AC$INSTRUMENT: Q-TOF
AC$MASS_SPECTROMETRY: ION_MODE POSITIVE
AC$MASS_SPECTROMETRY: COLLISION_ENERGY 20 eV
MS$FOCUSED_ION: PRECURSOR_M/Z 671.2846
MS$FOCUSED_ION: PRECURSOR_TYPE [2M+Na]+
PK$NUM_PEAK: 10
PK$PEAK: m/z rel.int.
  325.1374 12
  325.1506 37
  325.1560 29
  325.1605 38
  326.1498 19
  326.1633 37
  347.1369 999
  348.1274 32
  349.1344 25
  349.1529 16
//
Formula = C19H20N2O3
Fragments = 347.1369 C19H20N2NaO3+
